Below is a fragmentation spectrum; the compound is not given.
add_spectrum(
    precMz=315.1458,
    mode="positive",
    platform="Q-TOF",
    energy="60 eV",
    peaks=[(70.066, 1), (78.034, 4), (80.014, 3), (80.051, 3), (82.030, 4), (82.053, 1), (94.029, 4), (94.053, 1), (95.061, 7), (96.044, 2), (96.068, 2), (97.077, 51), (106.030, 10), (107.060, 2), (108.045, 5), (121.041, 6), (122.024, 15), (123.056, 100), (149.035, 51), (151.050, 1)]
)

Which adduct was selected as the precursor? [M+H]+. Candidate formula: C16H18N4O3. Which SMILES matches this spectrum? CCCn1nc(C)c(C(=O)Nc2ccc3oc(=O)[nH]c3c2)c1C.
